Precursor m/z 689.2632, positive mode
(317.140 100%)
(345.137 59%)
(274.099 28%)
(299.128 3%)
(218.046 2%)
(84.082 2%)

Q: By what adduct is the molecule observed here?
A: [2M+H]+
Q: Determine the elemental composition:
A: C17H17FN4O3
Q: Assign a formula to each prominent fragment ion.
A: 317.140 C16H18FN4O2+; 274.099 C14H13FN3O2+
Q: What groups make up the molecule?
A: amide; lactam; benzene ring; aryl fluoride
Q: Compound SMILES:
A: CC1C(=O)NCCCN1C(=O)c1ccc(=O)n(-c2ccc(F)cc2)n1
Q: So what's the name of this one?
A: 4-[1-(4-fluorophenyl)-6-oxo-1,6-dihydropyridazine-3-carbonyl]-3-methyl-1,4-diazepan-2-one
Q: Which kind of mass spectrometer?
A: Bruker timsTOF Pro 2
Q: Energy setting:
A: 40 eV
Q: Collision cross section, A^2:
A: 245.3
